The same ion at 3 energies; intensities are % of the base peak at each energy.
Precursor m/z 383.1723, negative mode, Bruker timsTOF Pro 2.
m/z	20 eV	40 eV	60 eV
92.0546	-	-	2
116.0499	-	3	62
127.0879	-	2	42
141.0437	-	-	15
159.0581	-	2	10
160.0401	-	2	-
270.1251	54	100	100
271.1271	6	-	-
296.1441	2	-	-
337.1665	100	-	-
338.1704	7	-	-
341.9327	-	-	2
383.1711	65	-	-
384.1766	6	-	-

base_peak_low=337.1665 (C19H21N4O2-); base_peak_high=270.1251 (C15H16N3O2-)
What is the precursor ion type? [M+HCOO]-. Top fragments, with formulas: 337.1665 C19H21N4O2-; 270.1251 C15H16N3O2-; 159.0581 C9H7N2O-; 127.0879 C6H11N2O-; 116.0499 C8H6N-. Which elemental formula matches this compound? C19H22N4O2. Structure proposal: N#CCCCn1cc(C(=O)N2CCC(CC(N)=O)C2)c2ccccc21. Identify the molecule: 2-{1-[1-(3-cyanopropyl)-1H-indole-3-carbonyl]pyrrolidin-3-yl}acetamide.
